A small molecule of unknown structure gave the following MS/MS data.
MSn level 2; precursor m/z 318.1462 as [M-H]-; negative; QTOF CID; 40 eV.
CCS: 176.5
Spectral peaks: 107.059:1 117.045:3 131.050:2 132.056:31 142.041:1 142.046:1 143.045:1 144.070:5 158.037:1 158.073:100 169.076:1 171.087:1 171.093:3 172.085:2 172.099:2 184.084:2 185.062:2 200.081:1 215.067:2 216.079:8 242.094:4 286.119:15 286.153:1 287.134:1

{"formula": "C16H21N3O4", "name": "rac-(2R,3R)-N-[1-(2-methoxyethyl)-1H-1,3-benzodiazol-2-yl]-3-methyl-1,4-dioxane-2-carboxamide", "smiles": "COCCn1c(NC(=O)C2OCCOC2C)nc2ccccc21"}
